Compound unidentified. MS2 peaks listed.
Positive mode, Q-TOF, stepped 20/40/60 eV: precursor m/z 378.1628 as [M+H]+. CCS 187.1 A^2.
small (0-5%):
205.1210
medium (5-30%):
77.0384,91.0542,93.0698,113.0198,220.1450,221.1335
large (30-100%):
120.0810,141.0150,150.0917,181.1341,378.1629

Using [M+H]+, the arithmetic 378.1628 - 1.0073 gives 377.1555 Da for M.
Got 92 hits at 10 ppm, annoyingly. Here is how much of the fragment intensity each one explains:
C14H27N5O3S2 0.0 ppm, 100%
C19H21F2N3O3 +1.1 ppm, 100%
C14H19N9O4 -1.3 ppm, 100%
C16H22F3N3O4 -1.9 ppm, 100%
C11H20FN9O5 -4.3 ppm, 100%
No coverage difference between C19H21F2N3O3 and C14H19N9O4 was observed; formula = C19H21F2N3O3 (+1.1 ppm, RDBE 10).
Main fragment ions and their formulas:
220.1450 C12H18N3O+, loss of C7H4F2O2
150.0917 C9H12NO+, loss of C10H10F2N2O2
141.0150 C7H3F2O+, loss of C12H19N3O2
120.0810 C8H10N+, loss of C11H12F2N2O3
77.0384 C6H5+, loss of C13H17F2N3O3; phenyl
Product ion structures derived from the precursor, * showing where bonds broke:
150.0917 *Cc1ncc(C)c(OC)c1C
141.0150 *C(=O)c1cc(F)cc(F)c1
120.0810 *Cc1ncc(C)c(*)c1C
ID: COc1c(C)cnc(CN(C)C(=O)CNC(=O)c2cc(F)cc(F)c2)c1C  FORMULA: C19H21F2N3O3
